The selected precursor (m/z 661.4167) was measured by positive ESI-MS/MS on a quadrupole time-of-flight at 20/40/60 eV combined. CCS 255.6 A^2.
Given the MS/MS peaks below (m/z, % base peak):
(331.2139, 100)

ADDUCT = [2M+H]+
FORMULA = C18H26N4O2
FRAGMENTS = 331.2139 C18H27N4O2+
SMILES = CCCC1CCCCN1C(=O)c1cc(N2CCNC(=O)C2)ccn1
NAME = 4-[2-(2-propylpiperidine-1-carbonyl)pyridin-4-yl]piperazin-2-one
